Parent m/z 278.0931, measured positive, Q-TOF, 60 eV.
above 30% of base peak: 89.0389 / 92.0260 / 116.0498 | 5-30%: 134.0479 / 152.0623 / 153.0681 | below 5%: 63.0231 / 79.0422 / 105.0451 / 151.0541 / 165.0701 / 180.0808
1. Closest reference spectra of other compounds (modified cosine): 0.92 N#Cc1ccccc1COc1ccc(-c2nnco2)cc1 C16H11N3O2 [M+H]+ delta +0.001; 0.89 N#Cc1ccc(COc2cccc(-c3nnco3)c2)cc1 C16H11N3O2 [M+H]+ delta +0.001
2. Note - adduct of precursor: [M+H]+
3. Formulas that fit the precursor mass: C16H11N3O2 (+2.5 ppm), C15H16ClNO2 (-4.1 ppm), C6H17F2N5OS2 (+5.6 ppm), C13H15N3O2S (-9.7 ppm); 30 CHNOPSFCl formulas within 10 ppm
4. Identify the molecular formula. C16H11N3O2
5. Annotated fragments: 180.0808 C13H10N+, 152.0623 C12H8+, 134.0479 C7H6N2O+, 116.0498 C8H6N+, 89.0389 C7H5+, 63.0231 C5H3+
6. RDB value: 13
7. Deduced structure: N#Cc1ccccc1COc1cccc(-c2nnco2)c1
